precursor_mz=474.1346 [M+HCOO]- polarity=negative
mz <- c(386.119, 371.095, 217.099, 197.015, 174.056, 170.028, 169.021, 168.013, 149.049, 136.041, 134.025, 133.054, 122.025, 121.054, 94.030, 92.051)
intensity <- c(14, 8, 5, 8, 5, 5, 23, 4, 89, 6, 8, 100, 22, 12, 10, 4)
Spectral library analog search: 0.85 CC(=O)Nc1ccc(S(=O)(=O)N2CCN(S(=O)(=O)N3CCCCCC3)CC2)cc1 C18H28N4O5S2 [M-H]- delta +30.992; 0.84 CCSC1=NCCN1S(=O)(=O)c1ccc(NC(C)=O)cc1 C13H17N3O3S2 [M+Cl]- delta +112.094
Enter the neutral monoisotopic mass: 429.1358
Formulas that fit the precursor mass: C18H25Cl2F4N3 (+0.5 ppm), C21H23N3O5S (+1.3 ppm), C22H25ClN3O2P (-2.1 ppm), C19H26ClFN3O3P (-4.7 ppm); 98 CHNOPSFCl formulas within 5 ppm
What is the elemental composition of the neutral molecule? C21H23N3O5S
What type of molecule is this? Benzene and substituted derivatives
Compound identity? N-[4-({5-METHOXY-1-METHYL-2-OXO-1,2-DIHYDROSPIRO[INDOLE-3,3'-PYRROLIDIN]-1'-YL}SULFONYL)PHENYL]ACETAMIDE
Which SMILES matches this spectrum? COc1ccc2c(c1)C1(CCN(S(=O)(=O)c3ccc(NC(C)=O)cc3)C1)C(=O)N2C
MS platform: Orbitrap ID-X
Which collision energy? NCE 60
